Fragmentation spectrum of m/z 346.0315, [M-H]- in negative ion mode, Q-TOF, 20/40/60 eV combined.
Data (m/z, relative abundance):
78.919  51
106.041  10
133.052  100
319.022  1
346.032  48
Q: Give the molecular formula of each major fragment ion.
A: 133.052 C6H5N4-, 78.919 Br-
Q: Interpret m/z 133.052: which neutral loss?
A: C8H8BrNO
Q: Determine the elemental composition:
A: C14H14BrN5O
Q: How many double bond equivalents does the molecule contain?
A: 10
Q: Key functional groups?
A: methoxy, benzene ring, aryl bromide
Q: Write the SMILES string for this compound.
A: COc1ccc(Br)cc1CNc1ccc2nnc(C)n2n1
